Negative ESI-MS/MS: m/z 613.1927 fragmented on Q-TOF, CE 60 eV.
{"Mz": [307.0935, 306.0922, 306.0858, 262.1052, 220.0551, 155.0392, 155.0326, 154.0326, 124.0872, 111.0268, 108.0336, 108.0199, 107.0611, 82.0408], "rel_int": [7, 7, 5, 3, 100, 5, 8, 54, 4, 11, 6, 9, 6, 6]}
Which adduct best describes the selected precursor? [2M-H]-
Assigned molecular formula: C14H17N3O3S
Functional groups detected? carboxylic acid, amide, thiophene, pyrazole
Annotated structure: CC(C(=O)Nc1ccn(C(C)(C)C(=O)O)n1)c1cccs1
